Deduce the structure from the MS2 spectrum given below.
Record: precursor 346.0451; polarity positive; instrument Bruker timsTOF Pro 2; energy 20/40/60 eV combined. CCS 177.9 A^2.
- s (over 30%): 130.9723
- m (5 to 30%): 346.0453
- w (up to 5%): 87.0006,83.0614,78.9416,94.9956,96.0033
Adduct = [M+H]+
Formula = C13H16ClN3O2S2
Groups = sulfone, tertiary amine, thiophene, pyrazole, aryl chloride
Smiles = Cn1cc(C2CS(=O)(=O)CCN2Cc2ccc(Cl)s2)cn1
